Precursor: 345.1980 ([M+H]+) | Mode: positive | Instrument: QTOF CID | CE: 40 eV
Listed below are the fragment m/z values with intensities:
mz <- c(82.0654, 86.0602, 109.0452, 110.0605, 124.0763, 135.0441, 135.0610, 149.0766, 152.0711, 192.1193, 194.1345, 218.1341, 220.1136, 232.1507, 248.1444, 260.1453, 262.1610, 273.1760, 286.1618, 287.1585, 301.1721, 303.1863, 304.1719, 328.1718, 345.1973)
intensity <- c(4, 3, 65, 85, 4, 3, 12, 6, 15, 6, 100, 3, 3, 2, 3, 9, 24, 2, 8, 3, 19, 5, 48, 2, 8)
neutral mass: 344.1900
formula: C20H25FN2O2
smiles: Cc1noc(C)c1CCC(=O)N1CCC(Cc2ccc(F)cc2)CC1
name: 3-(3,5-dimethyl-1,2-oxazol-4-yl)-1-{4-[(4-fluorophenyl)methyl]piperidin-1-yl}propan-1-one
